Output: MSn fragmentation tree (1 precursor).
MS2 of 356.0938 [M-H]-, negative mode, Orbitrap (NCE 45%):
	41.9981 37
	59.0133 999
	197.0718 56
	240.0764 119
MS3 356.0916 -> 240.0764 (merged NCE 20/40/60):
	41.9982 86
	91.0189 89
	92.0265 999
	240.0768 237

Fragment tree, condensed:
C16H20Cl2N3O2- -(C3H10Cl2)-> C13H10N3O2-
{"formula": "C16H21Cl2N3O2", "smiles": "n1c(CCCC(=O)O)n(C)c2ccc(N(CCCl)CCCl)cc12", "name": "Bendamustine"}
